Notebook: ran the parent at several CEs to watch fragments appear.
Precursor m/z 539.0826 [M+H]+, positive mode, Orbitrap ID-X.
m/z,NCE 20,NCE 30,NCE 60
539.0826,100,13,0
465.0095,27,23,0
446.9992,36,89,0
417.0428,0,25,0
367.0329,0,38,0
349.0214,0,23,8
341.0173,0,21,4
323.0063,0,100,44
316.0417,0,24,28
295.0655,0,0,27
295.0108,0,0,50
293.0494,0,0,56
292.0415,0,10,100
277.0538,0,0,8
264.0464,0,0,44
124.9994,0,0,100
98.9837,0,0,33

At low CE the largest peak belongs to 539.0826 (C21H24N4O7PS2+); by high CE, 124.9994 (C2H6O4P+) is largest.
1. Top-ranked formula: C21H23N4O7PS2
2. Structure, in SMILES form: CC(C)(C)S(=O)(=O)c1cc2c(Nc3ccc4scnc4c3)ncnc2cc1OCCOP(=O)(O)O
